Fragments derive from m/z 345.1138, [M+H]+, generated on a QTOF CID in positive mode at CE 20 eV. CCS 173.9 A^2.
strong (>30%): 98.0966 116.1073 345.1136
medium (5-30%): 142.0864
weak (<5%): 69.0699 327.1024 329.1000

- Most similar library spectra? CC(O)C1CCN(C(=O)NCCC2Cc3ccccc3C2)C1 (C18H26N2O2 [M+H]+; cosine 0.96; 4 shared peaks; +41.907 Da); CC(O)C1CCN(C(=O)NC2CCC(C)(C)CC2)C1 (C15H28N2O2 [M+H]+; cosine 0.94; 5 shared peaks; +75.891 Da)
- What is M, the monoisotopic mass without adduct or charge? 344.1058
- What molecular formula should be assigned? C16H22Cl2N2O2
- Groups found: alcohol, urea, benzene ring, pyrrolidine, aryl chloride
- Elucidated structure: C(CNC(=O)N1CCC(C(C)O)C1)Cc1ccc(Cl)cc1Cl
